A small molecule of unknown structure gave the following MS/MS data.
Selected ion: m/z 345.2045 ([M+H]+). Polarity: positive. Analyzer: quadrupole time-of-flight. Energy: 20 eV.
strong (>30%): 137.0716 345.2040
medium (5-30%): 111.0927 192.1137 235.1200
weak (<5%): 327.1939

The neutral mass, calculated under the [M+H]+ assumption, is 345.2045 - 1.0073 = 344.1972 Da.
37 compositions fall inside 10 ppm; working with C17H24N6O2 (+3.3 ppm; RDBE 9).
Peak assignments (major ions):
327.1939 C17H23N6O+, loss of water (H2O)
235.1200 C11H15N4O2+, loss of C6H10N2
192.1137 C10H14N3O+, loss of C7H11N3O
137.0716 C7H9N2O+, loss of C10H16N4O
111.0927 C6H11N2+, loss of C11H14N4O2
Interpreted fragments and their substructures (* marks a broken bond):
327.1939 *C(CCC(*)c1nc(C2CC2)n[nH]1)CNC(=O)c1c(C)nn(C)c1C
235.1200 *C(=O)NCC1CCC(c2nc(C3CC3)n[nH]2)O1
192.1137 *CC1CCC(c2nc(C3CC3)n[nH]2)O1
137.0716 *C(=O)c1c(C)nn(C)c1C
The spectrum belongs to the C17H24N6O2 compound Cc1nn(C)c(C)c1C(=O)NCC1CCC(c2nc(C3CC3)n[nH]2)O1.
